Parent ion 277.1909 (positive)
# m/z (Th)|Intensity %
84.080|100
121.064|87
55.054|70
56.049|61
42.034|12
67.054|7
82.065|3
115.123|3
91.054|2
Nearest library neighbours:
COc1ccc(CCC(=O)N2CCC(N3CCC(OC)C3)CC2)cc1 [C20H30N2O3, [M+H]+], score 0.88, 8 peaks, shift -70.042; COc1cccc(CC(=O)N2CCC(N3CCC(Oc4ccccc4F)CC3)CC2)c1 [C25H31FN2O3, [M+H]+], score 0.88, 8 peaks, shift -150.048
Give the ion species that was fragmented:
[M+H]+
What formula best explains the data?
C16H24N2O2
Main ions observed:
121.064 C8H9O+; 84.080 C5H10N+; 82.065 C5H8N+; 67.054 C5H7+; 56.049 C3H6N+; 55.054 C4H7+; 42.034 C2H4N+
Key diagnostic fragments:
121.064 = methoxybenzyl, 91.054 = benzyl/tropylium, 84.080 = tetrahydropyridinium (piperidine type)
What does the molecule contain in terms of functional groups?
amide; methoxy; secondary amine; benzene ring; piperidine
Identify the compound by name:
3-(4-methoxyphenyl)-N-methyl-N-(piperidin-4-yl)propanamide
2D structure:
COc1ccc(CCC(=O)N(C)C2CCNCC2)cc1
MS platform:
Orbitrap ID-X
Which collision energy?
60% (normalized)
